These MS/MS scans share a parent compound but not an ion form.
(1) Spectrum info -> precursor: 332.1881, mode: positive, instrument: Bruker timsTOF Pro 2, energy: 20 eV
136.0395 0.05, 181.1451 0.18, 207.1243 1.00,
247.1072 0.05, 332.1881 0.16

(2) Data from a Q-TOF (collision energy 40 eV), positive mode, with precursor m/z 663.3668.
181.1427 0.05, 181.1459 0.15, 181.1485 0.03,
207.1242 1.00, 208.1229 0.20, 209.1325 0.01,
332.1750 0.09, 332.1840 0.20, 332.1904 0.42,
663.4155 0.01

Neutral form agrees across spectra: 331.1808 from 332.1881 as [M+H]+; 331.1798 from 663.3668 as [2M+H]+.
{"formula": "C17H22FN5O", "fragments": "from the [M+H]+ precursor, 207.1243 C10H15N4O+, 181.1451 C9H17N4+, 136.0395 C5H4N4O+", "smiles": "O=C(NCCc1nnc2n1CCCCC2)NCc1ccc(F)cc1", "name": "1-[(4-fluorophenyl)methyl]-3-(2-{5H,6H,7H,8H,9H-[1,2,4]triazolo[4,3-a]azepin-3-yl}ethyl)urea"}
